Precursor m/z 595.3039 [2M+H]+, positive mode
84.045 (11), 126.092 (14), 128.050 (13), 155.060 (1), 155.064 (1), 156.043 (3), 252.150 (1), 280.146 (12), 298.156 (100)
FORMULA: C17H19N3O2
PRECURSOR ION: C34H39N6O4+
FRAGMENTS: 298.156 C17H20N3O2+, 280.146 C17H18N3O+, 128.050 C9H6N+, 126.092 C7H12NO+, 84.045 C4H6NO+
SMILES: CC(C)N1CCC(NC(=O)c2nccc3ccccc23)C1=O
INSTRUMENT: Bruker timsTOF Pro 2
COLLISION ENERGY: 20/40/60 eV combined
CCS: 235.3
